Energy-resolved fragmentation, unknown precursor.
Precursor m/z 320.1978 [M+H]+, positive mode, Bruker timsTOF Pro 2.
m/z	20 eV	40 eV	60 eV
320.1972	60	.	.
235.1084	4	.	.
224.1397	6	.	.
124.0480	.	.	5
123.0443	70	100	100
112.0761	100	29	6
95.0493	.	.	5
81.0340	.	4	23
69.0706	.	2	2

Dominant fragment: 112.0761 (C6H10NO+) at low energy, 123.0443 (C7H7O2+) at high energy.
Major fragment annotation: 123.0443 C7H7O2+, 112.0761 C6H10NO+, 81.0340 C5H5O+. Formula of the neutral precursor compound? C17H25N3O3. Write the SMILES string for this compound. Cc1cc(C(=O)N2CCN(C(=O)N3CCCCC3)CC2)c(C)o1.
